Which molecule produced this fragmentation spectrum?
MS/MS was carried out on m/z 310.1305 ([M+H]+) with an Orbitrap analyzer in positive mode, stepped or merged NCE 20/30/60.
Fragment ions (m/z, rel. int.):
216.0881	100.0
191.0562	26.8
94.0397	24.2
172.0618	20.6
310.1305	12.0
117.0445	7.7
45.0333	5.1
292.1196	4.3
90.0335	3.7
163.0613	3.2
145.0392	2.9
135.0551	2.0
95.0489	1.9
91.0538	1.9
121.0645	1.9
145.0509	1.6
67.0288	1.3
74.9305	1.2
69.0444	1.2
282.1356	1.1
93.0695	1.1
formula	C16H15N5O2
smiles	O=C(NCCOc1ccccc1)c1ccc(-n2cccn2)nn1
